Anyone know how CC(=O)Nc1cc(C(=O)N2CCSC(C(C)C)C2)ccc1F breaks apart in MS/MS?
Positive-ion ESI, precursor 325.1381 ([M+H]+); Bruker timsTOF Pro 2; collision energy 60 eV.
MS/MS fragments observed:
63.023;26
83.029;152
90.034;274 [C6H4N+]
110.040;999 [C6H5FN+]
124.056;29 [C7H7FN+]
138.036;219 [C7H5FNO+]
152.052;36 [C8H10NS+]
180.046;60 [C9H7FNO2+]
CCS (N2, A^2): 175.4
